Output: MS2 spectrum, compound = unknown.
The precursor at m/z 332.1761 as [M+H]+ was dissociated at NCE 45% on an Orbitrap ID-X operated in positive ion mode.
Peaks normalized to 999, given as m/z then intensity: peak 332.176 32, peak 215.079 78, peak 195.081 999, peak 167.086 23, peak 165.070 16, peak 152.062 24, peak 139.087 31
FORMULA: C21H21N3O
SMILES: Cn1nc2c(c1NC(=O)c1ccc(Cc3ccccc3)cc1)CCC2
